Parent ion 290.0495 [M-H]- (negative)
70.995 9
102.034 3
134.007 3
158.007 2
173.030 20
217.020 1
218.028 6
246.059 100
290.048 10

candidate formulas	C14H13NO4S (+0.9 ppm), C15H9N5S (-3.7 ppm), C16H15Cl2N (-4.7 ppm), C12H10FN5OS (-7.7 ppm); 46 CHNOPSFCl formulas within 10 ppm
formula	C14H13NO4S
fragments	246.059 C13H12NO2S-, 218.028 C11H8NO2S-, 173.030 C10H7NS-
neutral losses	CO2 (carbon dioxide) to 246.059
smiles	CCOC(=O)c1sc(-c2cccc(C(=O)O)c2)nc1C
instrument	Bruker timsTOF Pro 2
collision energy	20/40/60 eV combined
ccs	187.2
